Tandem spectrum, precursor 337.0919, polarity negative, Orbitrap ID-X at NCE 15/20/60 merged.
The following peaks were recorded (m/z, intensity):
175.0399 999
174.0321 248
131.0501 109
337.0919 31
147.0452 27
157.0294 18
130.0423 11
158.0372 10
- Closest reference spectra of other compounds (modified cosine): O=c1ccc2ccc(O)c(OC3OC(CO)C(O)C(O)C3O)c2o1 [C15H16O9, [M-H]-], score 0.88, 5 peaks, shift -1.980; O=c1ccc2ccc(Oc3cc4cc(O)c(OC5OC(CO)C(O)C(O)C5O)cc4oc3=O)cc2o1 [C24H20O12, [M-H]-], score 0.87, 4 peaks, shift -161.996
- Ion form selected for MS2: [M-H]-
- Proposed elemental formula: C16H18O8
- What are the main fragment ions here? 175.0399 C10H7O3-; 174.0321 C10H6O3-; 131.0501 C9H7O-
- Biosynthetic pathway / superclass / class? Polyketides > Naphthalenes > Naphthalenes and derivatives
- Tentative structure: OCC1OC(Oc2ccc(O)c3cccc(O)c23)C(O)C(O)C1O
- Can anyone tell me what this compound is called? alpha-Hydrojuglone 4-glucoside
- Primary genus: Juglans
